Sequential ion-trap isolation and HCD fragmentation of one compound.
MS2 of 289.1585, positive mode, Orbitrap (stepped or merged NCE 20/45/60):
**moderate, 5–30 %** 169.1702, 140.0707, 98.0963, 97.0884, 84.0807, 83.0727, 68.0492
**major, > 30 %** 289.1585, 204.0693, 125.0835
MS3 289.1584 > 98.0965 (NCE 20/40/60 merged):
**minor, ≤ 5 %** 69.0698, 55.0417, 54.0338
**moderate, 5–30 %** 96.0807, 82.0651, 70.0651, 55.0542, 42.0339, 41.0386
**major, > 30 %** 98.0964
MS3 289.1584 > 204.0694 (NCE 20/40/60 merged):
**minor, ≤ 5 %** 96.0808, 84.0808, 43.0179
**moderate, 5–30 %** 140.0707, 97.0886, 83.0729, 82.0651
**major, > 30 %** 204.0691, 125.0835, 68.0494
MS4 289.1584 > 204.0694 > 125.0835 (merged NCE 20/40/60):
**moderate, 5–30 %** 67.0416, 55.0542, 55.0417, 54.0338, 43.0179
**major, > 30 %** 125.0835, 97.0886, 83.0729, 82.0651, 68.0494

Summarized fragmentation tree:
C13H25N2O3S+ -(C7H13NO3S)-> C6H12N+
C13H25N2O3S+ -(C5H11N)-> C8H14NO3S+ -(CH3O2S)-> C7H11NO+
Question: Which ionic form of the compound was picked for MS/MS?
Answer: [M+H]+
Question: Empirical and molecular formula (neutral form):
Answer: C13H24N2O3S
Question: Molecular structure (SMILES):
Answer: CS(=O)(=O)CC(=O)N1CCCC1CN1CCCCC1
